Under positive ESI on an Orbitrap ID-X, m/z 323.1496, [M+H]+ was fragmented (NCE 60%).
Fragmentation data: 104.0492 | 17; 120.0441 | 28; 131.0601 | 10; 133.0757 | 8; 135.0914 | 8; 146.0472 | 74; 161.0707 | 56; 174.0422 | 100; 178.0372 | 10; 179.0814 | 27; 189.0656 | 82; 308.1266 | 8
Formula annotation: C18H18N4O2
Which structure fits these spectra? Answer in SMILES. COc1c2ccc(C(=O)N3CCCc4cnccc43)cc2nn1C
